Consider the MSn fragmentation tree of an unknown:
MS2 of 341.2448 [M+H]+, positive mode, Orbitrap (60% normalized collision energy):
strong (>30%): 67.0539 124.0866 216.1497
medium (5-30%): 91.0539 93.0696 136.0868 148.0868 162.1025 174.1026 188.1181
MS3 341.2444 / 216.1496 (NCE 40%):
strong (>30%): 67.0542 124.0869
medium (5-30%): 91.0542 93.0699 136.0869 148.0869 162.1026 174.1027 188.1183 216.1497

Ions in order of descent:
C19H29N6+, minus C6H11N3 gives C13H18N3+
formula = C19H28N6
smiles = Cc1cc(C)nc(N2C3CCC2CC(n2cc(C(C)(C)C)nn2)C3)n1
